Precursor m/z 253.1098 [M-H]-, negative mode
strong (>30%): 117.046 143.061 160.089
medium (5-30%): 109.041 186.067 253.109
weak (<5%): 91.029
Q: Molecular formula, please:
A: C14H14N4O
Q: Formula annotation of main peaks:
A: 186.067 C10H8N3O-; 160.089 C9H10N3-; 143.061 C9H7N2-; 117.046 C7H5N2-; 109.041 C5H5N2O-
Q: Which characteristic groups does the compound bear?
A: amide, benzene ring, imidazole
Q: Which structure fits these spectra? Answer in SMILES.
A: c1ccc2[nH]c(C(C)NC(=O)c3ccc[nH]3)nc2c1
Q: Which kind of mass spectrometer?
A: Bruker timsTOF Pro 2
Q: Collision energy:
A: 20/40/60 eV combined
Q: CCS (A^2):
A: 159.6
